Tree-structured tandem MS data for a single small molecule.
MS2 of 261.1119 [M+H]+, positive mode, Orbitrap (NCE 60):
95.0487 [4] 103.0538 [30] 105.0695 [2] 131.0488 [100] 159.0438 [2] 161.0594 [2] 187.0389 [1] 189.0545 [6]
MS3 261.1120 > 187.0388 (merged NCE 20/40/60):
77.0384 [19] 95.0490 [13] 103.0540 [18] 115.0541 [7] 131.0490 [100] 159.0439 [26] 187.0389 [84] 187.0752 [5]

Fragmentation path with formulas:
C15H17O4+ -(C4H10O)-> C11H7O3+
formula	C15H16O4
class	Coumarins and derivatives
smiles	COc1ccc2ccc(=O)oc2c1CC1OC1(C)C
name	Meranzin
